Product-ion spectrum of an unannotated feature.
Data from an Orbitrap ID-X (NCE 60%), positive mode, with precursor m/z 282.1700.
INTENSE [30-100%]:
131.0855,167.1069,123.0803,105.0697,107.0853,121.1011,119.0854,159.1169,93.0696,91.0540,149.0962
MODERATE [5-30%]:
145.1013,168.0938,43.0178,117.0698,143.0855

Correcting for [M+NH4]+, the parent compound comes out at 282.1700 - 18.0338 = 264.1362 Da.
Mass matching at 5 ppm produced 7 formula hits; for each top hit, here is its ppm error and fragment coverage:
C15H20O4 +0.1 ppm, 92%
C8H20N6O2S -2.5 ppm, 15%
C9H21N4O3P +4.0 ppm, 48%
Consensus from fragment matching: C15H20O4 (+0.1 ppm error, RDBE 6).
Assigned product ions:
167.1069 C10H15O2+, loss of C5H9NO2
159.1169 C12H15+, loss of C3H9NO4
131.0855 C10H11+, loss of C5H13NO4
123.0803 C8H11O+, loss of C7H13NO3
121.1011 C9H13+, loss of C6H11NO4
119.0854 C9H11+, loss of C6H13NO4
107.0853 C8H11+, loss of C7H13NO4
105.0697 C8H9+, loss of C7H15NO4
93.0696 C7H9+, loss of C8H15NO4
Possible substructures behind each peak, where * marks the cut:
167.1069 *C1CC(C)C2(CCC(=O)C2(*)C)O1
The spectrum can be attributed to Ambrosic acid, C15H20O4, C=C(C(=O)O)C1CC2(C)C(=O)CCC23OC1CC3C.
What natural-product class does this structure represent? Terpenoids / Sesquiterpenoids
